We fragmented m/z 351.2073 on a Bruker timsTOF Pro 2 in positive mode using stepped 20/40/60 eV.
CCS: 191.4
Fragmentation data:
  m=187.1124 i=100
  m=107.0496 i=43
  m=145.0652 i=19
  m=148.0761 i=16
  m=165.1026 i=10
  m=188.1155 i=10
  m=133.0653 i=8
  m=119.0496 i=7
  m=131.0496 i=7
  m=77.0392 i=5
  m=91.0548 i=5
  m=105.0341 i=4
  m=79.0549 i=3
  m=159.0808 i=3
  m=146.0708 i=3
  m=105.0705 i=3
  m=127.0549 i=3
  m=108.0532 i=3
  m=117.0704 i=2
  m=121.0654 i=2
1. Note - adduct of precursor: [M+H]+
2. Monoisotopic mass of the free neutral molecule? 350.1994
3. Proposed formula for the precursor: C22H27N2O2+
4. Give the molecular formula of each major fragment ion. 187.1124 C13H15O+; 145.0652 C10H9O+; 107.0496 C7H7O+
5. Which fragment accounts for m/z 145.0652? C10H9O+
6. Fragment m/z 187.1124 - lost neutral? C9H12N2O
7. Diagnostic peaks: 105.0341 = benzoyl, 91.0548 = benzyl/tropylium, 77.0392 = phenyl
8. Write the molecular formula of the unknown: C22H26N2O2
9. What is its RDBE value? 11
10. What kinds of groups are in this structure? amide, secondary amine, benzene ring
11. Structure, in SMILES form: C1CCCC12CC(NCCNC(=O)c1ccccc1)c1ccccc1O2
